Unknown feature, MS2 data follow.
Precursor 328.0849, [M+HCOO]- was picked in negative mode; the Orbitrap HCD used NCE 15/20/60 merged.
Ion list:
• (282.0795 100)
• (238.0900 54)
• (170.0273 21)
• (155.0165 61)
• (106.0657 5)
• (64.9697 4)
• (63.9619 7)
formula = C13H17NO4S
smiles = Cc1ccc(S(=O)(=O)N2CCCC(C(=O)O)C2)cc1
